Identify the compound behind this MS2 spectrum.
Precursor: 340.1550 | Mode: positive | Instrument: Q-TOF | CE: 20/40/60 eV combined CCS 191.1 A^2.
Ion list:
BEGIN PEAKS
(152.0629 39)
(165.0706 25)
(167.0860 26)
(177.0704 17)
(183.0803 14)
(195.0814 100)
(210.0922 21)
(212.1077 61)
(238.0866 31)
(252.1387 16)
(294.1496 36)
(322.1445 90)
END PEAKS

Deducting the [M+H]+ adduct from the precursor gives 340.1550 - 1.0073 = 339.1477 Da.
Mass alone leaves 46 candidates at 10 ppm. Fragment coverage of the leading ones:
C11H23FN5O4P +1.6 ppm, 100%
C20H21NO4 +2.0 ppm, 100%
C10H19F2N7O4 +3.1 ppm, 100%
Equal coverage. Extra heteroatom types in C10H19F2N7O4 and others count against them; C20H21NO4 stands (+2.0 ppm, RDBE 11).
Assign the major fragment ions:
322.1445 C20H20NO3+, loss of water (H2O)
294.1496 C19H20NO2+, loss of formic acid (or H2O + CO) (CH2O2)
238.0866 C15H12NO2+, loss of C5H10O2
212.1077 C14H14NO+, loss of C6H8O3
195.0814 C14H11O+, loss of C6H11NO3
167.0860 C13H11+, loss of C7H11NO4
152.0629 C12H8+, loss of C8H14NO4
Portions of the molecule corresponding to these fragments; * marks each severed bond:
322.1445 *C(=O)C(C)(C)CC(=O)Nc1cccc(-c2ccc3c(c2)CCO3)c1
294.1496 *C(C)(C)CC(=O)Nc1cccc(-c2ccc3c(c2)CCO3)c1
238.0866 *C(=O)Nc1cccc(-c2ccc3c(c2)CCO3)c1
212.1077 *Nc1cccc(-c2ccc3c(c2)CCO3)c1
Compound: CC(C)(CC(=O)Nc1cccc(-c2ccc3c(c2)CCO3)c1)C(=O)O; Formula: C20H21NO4
